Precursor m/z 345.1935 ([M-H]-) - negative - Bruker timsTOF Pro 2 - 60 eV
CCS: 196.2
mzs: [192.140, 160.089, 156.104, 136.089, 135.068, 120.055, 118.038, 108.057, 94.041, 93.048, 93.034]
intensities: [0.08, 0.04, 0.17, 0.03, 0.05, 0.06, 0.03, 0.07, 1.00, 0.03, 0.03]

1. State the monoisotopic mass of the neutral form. 346.2005
2. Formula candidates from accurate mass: C18H26N4O3 (+0.8 ppm), C11H23FN10O2 (+5.3 ppm), C18H26F4N2 (-7.0 ppm); 28 CHNOPSFCl formulas within 10 ppm
3. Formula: C18H26N4O3
4. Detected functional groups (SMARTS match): carboxylic acid, amide, piperidine
5. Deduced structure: O=C(O)CCC1CCCN(C(=O)C2CCN(c3cnccn3)CC2)C1
